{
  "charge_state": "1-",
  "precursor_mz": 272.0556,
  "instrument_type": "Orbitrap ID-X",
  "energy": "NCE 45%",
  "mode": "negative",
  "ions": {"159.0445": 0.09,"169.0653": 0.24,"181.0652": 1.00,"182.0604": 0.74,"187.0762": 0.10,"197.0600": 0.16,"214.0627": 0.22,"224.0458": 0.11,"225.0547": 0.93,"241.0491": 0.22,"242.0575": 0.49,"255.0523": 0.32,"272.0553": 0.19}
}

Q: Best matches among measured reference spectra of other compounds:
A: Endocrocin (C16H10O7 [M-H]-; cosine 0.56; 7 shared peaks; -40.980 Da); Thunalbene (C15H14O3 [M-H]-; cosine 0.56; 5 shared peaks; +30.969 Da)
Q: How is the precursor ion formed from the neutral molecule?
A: [M-H]-
Q: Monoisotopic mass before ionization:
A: 273.0637
Q: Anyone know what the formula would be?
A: C14H11NO5
Q: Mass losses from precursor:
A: NO (nitric oxide) to 242.0575
Q: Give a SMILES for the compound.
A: Cc1ccc(C(=O)c2cc(O)c(O)c([N+](=O)[O-])c2)cc1
Q: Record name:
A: Tolcapone
